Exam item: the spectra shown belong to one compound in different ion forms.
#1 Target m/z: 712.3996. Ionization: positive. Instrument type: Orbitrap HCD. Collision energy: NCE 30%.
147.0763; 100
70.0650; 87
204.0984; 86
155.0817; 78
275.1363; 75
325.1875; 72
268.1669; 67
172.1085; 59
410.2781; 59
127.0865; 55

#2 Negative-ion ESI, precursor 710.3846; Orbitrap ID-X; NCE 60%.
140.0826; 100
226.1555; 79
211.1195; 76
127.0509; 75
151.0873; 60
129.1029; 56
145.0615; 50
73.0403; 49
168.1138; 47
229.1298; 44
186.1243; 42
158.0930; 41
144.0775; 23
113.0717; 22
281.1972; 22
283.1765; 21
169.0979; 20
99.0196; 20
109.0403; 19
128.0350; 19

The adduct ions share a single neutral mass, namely 711.3923 from 712.3996 as [M+H]+, 711.3919 from 710.3846 as [M-H]-.
Formula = C31H53N9O10
Fragments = from the [M-H]- precursor, 226.1555 C11H20N3O2-, 211.1195 C9H15N4O2-, 151.0873 C8H11N2O-, 140.0826 C6H10N3O-, 127.0509 C5H7N2O2-
Name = Gplgiagq
Smiles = CCC(C)C(NC(=O)CNC(=O)C(CC(C)C)NC(=O)C1CCCN1C(=O)CN)C(=O)NC(C)C(=O)NCC(=O)NC(CCC(N)=O)C(=O)O
